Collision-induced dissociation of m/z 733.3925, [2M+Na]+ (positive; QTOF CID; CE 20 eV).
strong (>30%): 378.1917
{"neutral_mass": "355.2008", "formula": "C19H25N5O2", "precursor_ion": "C38H50N10NaO4+"}
